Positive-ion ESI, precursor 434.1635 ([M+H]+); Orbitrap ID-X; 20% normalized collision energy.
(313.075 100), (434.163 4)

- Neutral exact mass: 433.1572
- What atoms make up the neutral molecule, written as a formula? C23H23N5O2S
- Write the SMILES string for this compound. COc1ccccc1-n1ncc2c(C)nnc(SCC(=O)Nc3cccc(C)c3C)c21
